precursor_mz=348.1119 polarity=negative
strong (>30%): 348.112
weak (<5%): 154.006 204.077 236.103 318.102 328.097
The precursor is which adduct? [M-H]-. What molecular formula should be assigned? C17H20ClN3O3. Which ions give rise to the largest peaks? 318.102 C16H17ClN3O2-, 236.103 C11H14N3O3-. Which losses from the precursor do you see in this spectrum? CH2O (formaldehyde) to 318.102. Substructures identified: amide, methoxy, benzene ring, pyrazole, aryl chloride. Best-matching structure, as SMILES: COCCn1cc(C2OCCC2NC(=O)c2ccc(Cl)cc2)cn1. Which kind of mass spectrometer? Orbitrap ID-X. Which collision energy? 20% (normalized).
